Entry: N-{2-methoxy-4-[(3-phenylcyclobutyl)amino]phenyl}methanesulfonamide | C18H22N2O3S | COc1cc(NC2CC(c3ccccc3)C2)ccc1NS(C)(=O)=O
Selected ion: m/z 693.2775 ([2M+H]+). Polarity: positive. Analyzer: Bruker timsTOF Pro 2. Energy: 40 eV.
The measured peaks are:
small (up to 5%): [139.077 217.063]
medium (5 to 30%): [105.071]
large (over 30%): [131.086 138.079 347.142]
